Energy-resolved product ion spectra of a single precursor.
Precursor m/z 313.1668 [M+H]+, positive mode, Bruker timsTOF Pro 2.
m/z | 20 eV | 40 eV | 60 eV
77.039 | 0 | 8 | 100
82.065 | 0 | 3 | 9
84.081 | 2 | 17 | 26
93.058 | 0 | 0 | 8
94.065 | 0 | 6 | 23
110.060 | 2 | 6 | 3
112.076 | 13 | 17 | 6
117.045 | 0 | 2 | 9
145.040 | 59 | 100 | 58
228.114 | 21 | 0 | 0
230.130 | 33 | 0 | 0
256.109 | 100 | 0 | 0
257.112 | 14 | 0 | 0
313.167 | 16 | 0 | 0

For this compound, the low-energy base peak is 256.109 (C14H14N3O2+) and the high-energy base peak is 77.039 (C6H5+).
Fragments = 256.109 C14H14N3O2+, 230.130 C13H16N3O+, 228.114 C13H14N3O+, 145.040 C8H5N2O+, 112.076 C6H10NO+, 94.065 C6H8N+, 84.081 C5H10N+, 77.039 C6H5+
Formula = C17H20N4O2
Smiles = n1oc(C2CCN(C(=O)NCC=C)CC2)nc1-c1ccccc1
Name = 4-(3-phenyl-1,2,4-oxadiazol-5-yl)-N-(prop-2-en-1-yl)piperidine-1-carboxamide
